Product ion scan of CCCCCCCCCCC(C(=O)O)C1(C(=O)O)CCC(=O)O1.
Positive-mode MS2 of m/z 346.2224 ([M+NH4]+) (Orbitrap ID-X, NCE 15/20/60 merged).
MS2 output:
mz,intensity,formula
311.1860,999,C17H27O5+
283.1910,846,C16H27O4+
255.1960,766,C15H27O3+
55.0177,678,C3H3O+
237.1856,509,C15H25O2+
265.1804,338,C16H25O3+
346.2229,282,
209.1907,194,C14H25O+
247.1699,184,C16H23O2+
293.1753,167,C17H25O4+
69.0696,150,C5H9+
55.0541,119,C4H7+
93.0697,89,C7H9+
67.0541,70,C5H7+
